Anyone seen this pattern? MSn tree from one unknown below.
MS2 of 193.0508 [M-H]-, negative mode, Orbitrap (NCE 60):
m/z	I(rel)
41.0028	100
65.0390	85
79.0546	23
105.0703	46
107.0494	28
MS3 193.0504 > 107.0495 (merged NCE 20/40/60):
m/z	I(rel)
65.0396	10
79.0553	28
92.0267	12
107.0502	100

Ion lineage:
C10H9O4- -(C3H2O3)-> C7H7O-
What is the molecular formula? C10H10O4
2D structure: O=C(O)CC1COc2cc(O)ccc21
